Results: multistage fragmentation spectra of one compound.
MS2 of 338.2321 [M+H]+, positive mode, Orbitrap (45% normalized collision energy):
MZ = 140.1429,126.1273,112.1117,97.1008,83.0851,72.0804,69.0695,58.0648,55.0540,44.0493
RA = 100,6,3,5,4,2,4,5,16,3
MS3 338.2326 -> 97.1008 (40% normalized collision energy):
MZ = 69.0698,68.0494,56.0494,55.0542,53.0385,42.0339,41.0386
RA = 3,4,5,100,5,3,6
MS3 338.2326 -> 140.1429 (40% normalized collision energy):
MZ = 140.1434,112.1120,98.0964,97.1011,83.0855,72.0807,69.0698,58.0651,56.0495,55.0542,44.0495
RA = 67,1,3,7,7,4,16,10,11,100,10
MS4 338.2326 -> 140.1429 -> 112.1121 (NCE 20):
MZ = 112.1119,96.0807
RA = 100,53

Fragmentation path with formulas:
C19H32NO4+ -(C12H19NO4)-> C7H13+
C19H32NO4+ -(C10H14O4)-> C9H18N+ -(C2H4)-> C7H14N+
1. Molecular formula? C19H31NO4
2. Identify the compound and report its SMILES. COc1cccc(OC)c1OCCOCCN1CC(C)CC(C)C1
